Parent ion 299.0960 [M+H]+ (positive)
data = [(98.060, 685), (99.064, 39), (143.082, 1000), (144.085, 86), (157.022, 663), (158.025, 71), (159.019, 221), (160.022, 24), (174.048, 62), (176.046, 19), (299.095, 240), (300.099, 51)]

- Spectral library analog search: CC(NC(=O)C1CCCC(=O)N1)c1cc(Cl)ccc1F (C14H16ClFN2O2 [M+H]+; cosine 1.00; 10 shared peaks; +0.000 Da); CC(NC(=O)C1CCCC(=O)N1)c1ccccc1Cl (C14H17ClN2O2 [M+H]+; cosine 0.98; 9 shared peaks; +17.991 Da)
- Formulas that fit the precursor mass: C14H16ClFN2O2 (+1.0 ppm), C11H17ClF2N2O3 (-2.9 ppm), C12H12F2N4O3 (+3.3 ppm); 44 CHNOPSFCl formulas within 10 ppm
- So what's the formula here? C14H16ClFN2O2
- Calculate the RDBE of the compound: 7
- Connectivity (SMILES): c1(F)c(Cl)cccc1C(C)NC(=O)C1CCCC(=O)N1
- MS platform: Bruker timsTOF Pro 2
- Which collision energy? 20 eV
- CCS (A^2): 172.2
